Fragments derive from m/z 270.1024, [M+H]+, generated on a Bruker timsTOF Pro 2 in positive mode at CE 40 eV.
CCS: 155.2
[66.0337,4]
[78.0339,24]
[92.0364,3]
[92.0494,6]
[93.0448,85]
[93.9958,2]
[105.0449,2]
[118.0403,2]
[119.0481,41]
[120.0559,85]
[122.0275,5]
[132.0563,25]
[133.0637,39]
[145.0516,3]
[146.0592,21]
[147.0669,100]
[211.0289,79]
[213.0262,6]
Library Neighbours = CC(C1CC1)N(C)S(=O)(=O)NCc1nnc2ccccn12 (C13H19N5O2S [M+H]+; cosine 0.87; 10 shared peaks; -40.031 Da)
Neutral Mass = 269.0946
Candidate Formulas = C10H15N5O2S (+1.8 ppm), C8H20N3O3PS (-4.4 ppm), C7H14ClF2N7 (-6.0 ppm); 19 CHNOPSFCl formulas within 10 ppm
Formula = C10H15N5O2S
Fragments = 211.0289 C7H7N4O2S+; 147.0669 C7H7N4+; 132.0563 C7H6N3+; 122.0275 C3H8NO2S+; 120.0559 C6H6N3+
Smiles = CCN(C)S(=O)(=O)NCc1nnc2ccccn12
